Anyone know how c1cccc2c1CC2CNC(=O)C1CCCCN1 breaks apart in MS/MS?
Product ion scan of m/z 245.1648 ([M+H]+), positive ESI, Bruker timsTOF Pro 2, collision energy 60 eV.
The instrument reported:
84.082 100
91.055 29
115.055 32
117.070 6
